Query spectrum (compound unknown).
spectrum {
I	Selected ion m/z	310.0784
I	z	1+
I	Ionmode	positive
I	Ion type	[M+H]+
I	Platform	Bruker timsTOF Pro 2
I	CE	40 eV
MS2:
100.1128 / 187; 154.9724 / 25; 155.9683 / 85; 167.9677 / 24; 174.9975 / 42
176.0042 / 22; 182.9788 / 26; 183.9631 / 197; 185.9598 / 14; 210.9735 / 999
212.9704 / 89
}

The [M+H]+ assignment implies a neutral mass of 310.0784 - 1.0073 = 309.0711 Da.
61 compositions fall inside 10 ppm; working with C14H16ClN3OS (+2.8 ppm; RDBE 8).
Peak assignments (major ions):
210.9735 C8H4ClN2OS+, loss of C6H13N
100.1128 C6H14N+, loss of C8H3ClN2OS
Pieces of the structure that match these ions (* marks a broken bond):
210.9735 *C(=O)c1c[nH]nc1-c1ccc(Cl)s1
100.1128 *N1CCC(C)CC1
Verdict: 1-[3-(5-chlorothiophen-2-yl)-1H-pyrazole-4-carbonyl]-4-methylpiperidine, formula C14H16ClN3OS, SMILES CC1CCN(C(=O)c2c[nH]nc2-c2ccc(Cl)s2)CC1.
